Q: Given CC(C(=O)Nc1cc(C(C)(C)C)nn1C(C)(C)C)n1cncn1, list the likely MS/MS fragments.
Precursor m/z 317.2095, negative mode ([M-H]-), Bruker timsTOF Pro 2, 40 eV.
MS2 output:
- 68.025(43)
- 138.104(50)
- 164.083(79)
- 192.114(54)
- 234.136(2)
- 248.177(15)
- 261.147(100)
- 317.210(49)
Ion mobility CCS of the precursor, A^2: 185.1
